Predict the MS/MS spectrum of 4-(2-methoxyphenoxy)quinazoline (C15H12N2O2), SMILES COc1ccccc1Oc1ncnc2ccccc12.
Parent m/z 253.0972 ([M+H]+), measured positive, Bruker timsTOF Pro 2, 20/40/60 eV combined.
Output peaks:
	77.039 0.11 <C6H5+>
	91.042 0.04
	92.026 0.21 <C6H4O+>
	92.050 0.09
	102.034 0.04
	103.042 0.07
	119.037 0.37
	147.056 0.04 <C8H7N2O+>
	237.067 0.05 <C14H9N2O2+>
	238.074 0.15 <C14H10N2O2+>
	253.098 1.00 <C15H13N2O2+>
